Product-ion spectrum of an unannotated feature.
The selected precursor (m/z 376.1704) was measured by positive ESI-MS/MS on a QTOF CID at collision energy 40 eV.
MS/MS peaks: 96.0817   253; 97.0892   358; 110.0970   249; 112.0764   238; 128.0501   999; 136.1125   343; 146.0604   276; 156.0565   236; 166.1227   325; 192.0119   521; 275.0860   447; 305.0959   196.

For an [M+H]+ ion, the uncharged species has mass 376.1704 - 1.0073 = 375.1631 Da.
Neutral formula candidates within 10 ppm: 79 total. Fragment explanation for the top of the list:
C27H21NO +2.2 ppm, 83%
C19H22F5NO +2.6 ppm, 84%
C17H19F2N7O +3.2 ppm, 84%
C10H27FN7O3PS +3.6 ppm, 78%
C19H25N3O3S +3.9 ppm, 100%
The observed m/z 192.0119 matches C9H6NO2S+, which is contained in C19H25N3O3S and absent from C19H22F5NO.
The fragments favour C19H25N3O3S (+3.9 ppm; RDBE 9).
Explained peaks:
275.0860 C14H15N2O2S+, loss of C5H11NO
192.0119 C9H6NO2S+, loss of C10H20N2O
166.1227 C10H16NO+, loss of C9H10N2O2S
136.1125 C9H14N+, loss of C10H12N2O3S
128.0501 C9H6N+, loss of C10H20N2O3S
112.0764 C6H10NO+, loss of C13H16N2O2S
110.0970 C7H12N+, loss of C12H14N2O3S
97.0892 C6H11N+, loss of C13H15N2O3S
96.0817 C6H10N+, loss of C13H16N2O3S
Product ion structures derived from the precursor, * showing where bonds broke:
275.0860 *C1CCCCN1S(=O)(=O)c1cccc2cnccc12
192.0119 *S(=O)(=O)c1cccc2cnccc12
166.1227 *C1CCOC(C2CCCCN2*)C1
128.0501 *c1cccc2cnccc12
We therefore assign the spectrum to NC1CCOC(C2CCCCN2S(=O)(=O)c2cccc3cnccc23)C1, a compound of formula C19H25N3O3S.
